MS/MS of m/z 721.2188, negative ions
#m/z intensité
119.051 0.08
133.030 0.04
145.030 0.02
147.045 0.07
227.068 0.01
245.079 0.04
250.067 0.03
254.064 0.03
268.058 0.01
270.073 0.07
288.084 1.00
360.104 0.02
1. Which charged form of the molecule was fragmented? [2M-H]-
2. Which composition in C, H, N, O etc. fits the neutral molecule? C19H17F2NO4
3. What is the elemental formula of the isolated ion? C38H33F4N2O8-
4. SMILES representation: Fc1cc(CN(CCC(=O)O)C(=O)C2Cc3ccccc3O2)ccc1F
5. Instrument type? Bruker timsTOF Pro 2
6. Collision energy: 60 eV
7. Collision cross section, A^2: 265.3
